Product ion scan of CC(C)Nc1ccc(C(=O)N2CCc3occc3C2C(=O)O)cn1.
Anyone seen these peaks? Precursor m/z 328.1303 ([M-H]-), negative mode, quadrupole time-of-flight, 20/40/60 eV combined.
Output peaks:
tall: 284.140 [C16H18N3O2-]
medium: 135.093 [C8H11N2-] 242.093 [C13H12N3O2-] 282.125 [C16H16N3O2-]
short: 120.045 [C7H6NO-] 163.086 [C9H11N2O-] 243.114
Collision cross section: 194.8
